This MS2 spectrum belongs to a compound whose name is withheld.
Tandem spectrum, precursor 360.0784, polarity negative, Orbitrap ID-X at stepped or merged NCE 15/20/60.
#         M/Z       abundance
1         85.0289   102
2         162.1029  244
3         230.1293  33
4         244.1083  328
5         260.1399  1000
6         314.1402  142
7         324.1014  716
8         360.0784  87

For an [M+Cl]- ion, the uncharged species has mass 360.0784 - 34.9694 = 325.1090 Da.
Mass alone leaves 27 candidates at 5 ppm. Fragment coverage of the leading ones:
C9H20ClN7O2S +0.7 ppm, 84%
C14H19N3O4S -1.9 ppm, 94%
C12H13F2N7O2 -2.7 ppm, 54%
C13H17FN5O2P -4.3 ppm, 55%
Anyone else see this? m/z 230.1293 fits C13H16N3O- from C14H19N3O4S but nothing from C9H20ClN7O2S.
Best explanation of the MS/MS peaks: C14H19N3O4S (-1.9 ppm, RDBE 7).
What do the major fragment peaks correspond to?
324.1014 C14H18N3O4S-, loss of hydrogen chloride (ClH)
260.1399 C14H18N3O2-, loss of ClHO2S
244.1083 C13H14N3O2-, loss of CH5ClO2S
230.1293 C13H16N3O-, loss of CH3ClO3S
162.1029 C9H12N3-, loss of C5H7ClO4S
85.0289 C4H5O2-, loss of C10H14ClN3O2S
Q: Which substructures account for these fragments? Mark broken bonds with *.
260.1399 *N(C)c1cc(C)c(NC(=O)C2CCOC2)cc1N(*)C
Result: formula C14H19N3O4S, SMILES O=S1(=O)N(C)c2cc(C)c(NC(=O)C3CCOC3)cc2N1C
